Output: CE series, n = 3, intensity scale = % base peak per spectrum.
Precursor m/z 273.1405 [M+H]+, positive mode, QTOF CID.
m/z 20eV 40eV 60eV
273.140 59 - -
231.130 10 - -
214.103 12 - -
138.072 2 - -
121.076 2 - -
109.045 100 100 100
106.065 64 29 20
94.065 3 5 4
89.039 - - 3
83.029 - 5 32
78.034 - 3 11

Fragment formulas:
214.103 C14H13FN+; 109.045 C7H6F+; 106.065 C7H8N+; 78.034 C5H4N+
Neutral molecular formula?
C16H17FN2O
Annotated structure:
CC(=O)N(CCc1ccccn1)Cc1ccc(F)cc1
